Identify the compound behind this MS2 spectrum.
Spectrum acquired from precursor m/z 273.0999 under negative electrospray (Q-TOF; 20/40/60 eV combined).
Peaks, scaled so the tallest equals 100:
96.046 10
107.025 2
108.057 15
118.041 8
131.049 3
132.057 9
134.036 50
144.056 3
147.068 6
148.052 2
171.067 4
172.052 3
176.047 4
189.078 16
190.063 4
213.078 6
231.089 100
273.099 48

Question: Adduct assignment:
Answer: [M-H]-
Question: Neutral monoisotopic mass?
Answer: 274.1066
Question: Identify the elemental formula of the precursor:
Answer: C13H13N4O3-
Question: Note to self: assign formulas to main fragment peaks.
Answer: 231.089 C11H11N4O2-; 189.078 C9H9N4O-; 134.036 C6H4N3O-
Question: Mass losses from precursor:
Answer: C2H2O (ketene) to 231.089
Question: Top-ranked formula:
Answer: C13H14N4O3
Question: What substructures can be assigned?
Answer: amide, pyridine
Question: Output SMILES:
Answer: CC(=O)Nc1cccnc1NC(=O)c1c(C)noc1C
